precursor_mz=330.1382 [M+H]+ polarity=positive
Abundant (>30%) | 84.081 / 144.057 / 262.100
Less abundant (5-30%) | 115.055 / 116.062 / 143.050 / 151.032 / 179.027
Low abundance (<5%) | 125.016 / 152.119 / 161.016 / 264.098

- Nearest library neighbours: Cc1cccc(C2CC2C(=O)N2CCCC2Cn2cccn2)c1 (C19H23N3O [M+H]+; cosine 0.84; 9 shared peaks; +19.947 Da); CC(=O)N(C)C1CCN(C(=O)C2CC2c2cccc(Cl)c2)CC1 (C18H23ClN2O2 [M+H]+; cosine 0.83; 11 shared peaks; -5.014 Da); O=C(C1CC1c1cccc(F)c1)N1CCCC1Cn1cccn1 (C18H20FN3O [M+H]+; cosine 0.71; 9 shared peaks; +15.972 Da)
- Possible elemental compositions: C16H19N5OS (-0.3 ppm), C15H23NO5S (+3.7 ppm), C18H20ClN3O (+4.4 ppm), C13H17F6N3 (-5.3 ppm), C19H15N5O (+9.9 ppm); 42 CHNOPSFCl formulas within 10 ppm
- Formula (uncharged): C18H20ClN3O
- Ion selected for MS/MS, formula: C18H21ClN3O+
- Assigned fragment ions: 262.100 C15H17ClNO+, 179.027 C10H8ClO+, 84.081 C5H10N+
- Can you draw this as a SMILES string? O=C(C1CC1c1cccc(Cl)c1)N1CCCC1Cn1cccn1
- MS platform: Bruker timsTOF Pro 2
- Which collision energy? 40 eV
- CCS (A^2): 183.4
